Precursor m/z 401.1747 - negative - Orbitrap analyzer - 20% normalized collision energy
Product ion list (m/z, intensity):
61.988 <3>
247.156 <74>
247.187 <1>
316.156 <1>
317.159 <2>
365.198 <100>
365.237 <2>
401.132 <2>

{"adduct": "[M+Cl]-", "formula": "C21H26N4O2", "smiles": "Cn1nc2c(c1NC(=O)C1CCCN(C(=O)Cc3ccccc3)C1)CCC2"}
